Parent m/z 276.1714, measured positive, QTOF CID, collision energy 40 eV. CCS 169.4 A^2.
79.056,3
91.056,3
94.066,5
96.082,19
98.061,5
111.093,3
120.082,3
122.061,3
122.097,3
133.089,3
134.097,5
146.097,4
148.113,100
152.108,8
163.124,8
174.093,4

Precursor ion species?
[M+H]+
Which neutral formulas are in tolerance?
C8H21N9S (+0.2 ppm), C15H21N3O2 (+2.7 ppm), C10H21F4N3O (+7.4 ppm), C8H18FN9O (+8.3 ppm); 9 CHNOPSFCl formulas within 10 ppm
Molecular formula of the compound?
C15H21N3O2
Can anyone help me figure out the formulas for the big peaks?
163.124 C10H15N2+; 148.113 C10H14N+; 96.082 C6H10N+
Which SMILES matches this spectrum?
CC#CCN1CCCC(O)(Cc2nc(C3CC3)no2)C1
